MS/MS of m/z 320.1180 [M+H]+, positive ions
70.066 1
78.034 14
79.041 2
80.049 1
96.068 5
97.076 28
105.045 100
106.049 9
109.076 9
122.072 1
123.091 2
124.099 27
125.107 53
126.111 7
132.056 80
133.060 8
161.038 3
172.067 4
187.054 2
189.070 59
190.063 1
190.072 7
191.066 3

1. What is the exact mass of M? 319.1103
2. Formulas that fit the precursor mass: C14H17N5O2S (+1.3 ppm), C19H14FN3O (-4.3 ppm), C14H14FN5O3 (+8.3 ppm); 52 CHNOPSFCl formulas within 10 ppm
3. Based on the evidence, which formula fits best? C14H17N5O2S
4. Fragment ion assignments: 189.070 C7H13N2O2S+; 132.056 C7H6N3+; 125.107 C7H13N2+; 124.099 C7H12N2+; 109.076 C6H9N2+; 105.045 C6H5N2+; 97.076 C5H9N2+; 78.034 C5H4N+
5. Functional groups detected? sulfonamide, pyridine, pyrazole
6. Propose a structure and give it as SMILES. CCn1nc(C)c(S(=O)(=O)Nc2cnn3ccccc23)c1C
7. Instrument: Bruker timsTOF Pro 2
8. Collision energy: 40 eV
9. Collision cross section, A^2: 170.9
